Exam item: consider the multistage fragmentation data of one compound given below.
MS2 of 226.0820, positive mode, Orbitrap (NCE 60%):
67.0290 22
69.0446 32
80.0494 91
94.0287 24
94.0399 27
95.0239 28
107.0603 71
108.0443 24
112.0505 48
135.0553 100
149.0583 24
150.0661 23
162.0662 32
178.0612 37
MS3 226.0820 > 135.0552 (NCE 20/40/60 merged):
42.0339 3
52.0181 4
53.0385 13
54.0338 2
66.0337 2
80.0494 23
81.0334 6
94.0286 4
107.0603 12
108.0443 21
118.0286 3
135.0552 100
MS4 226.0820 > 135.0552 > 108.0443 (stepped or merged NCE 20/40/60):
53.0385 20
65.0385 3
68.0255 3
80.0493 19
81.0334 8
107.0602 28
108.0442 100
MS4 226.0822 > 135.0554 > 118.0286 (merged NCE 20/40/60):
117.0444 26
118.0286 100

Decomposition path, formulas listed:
C9H12N3O4+ -(C2H5NO3)-> C7H7N2O+ -(CHN)-> C6H6NO+
C9H12N3O4+ -(C2H5NO3)-> C7H7N2O+ -(H3N)-> C7H4NO+
{"adduct": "[M+H]+", "formula": "C9H11N3O4", "class": "Ethers", "smiles": "N=c1ccn2c(n1)OC1C(O)C(CO)OC12"}
